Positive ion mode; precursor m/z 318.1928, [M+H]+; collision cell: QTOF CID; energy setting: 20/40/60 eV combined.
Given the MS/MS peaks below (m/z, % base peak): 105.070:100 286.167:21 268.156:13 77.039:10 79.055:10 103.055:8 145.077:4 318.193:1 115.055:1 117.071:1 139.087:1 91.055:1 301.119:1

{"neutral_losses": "CH4O (methanol) to 286.167", "formula": "C16H23N5O2", "smiles": "COC1(CO)CCN(c2nnnn2Cc2cccc(C)c2)CC1", "name": "(4-methoxy-1-{1-[(3-methylphenyl)methyl]-1H-1,2,3,4-tetrazol-5-yl}piperidin-4-yl)methanol"}
